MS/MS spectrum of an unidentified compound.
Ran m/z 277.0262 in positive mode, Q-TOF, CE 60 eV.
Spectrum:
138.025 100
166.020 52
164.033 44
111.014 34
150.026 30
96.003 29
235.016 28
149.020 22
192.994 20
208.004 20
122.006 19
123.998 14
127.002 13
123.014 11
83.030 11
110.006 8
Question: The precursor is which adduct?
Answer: [M+H]+
Question: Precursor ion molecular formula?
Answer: C10H8F3N2O2S+
Question: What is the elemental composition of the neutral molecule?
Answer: C10H7F3N2O2S
Question: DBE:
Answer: 7
Question: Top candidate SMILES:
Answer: CC(=O)Nc1nc2ccc(OC(F)(F)F)cc2s1
